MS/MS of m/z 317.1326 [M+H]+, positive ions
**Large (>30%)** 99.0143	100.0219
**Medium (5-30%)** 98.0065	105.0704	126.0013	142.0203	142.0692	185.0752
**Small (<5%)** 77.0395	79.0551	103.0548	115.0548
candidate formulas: C12H23F3N2S2 (-0.5 ppm), C17H20N2O2S (+2.5 ppm), C11H22F2N2O4S (-4.8 ppm), C13H26ClFO3S (-7.0 ppm); 53 CHNOPSFCl formulas within 10 ppm
formula: C17H20N2O2S
fragments: 185.0752 C8H13N2OS+, 142.0692 C7H12NS+, 142.0203 C5H6N2OS+, 100.0219 C4H6NS+, 99.0143 C4H5NS+
smiles: CC(C)Cc1ncc(C(=O)NC2c3ccccc3CC2O)s1
instrument: Bruker timsTOF Pro 2
collision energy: 60 eV
ccs: 183.6
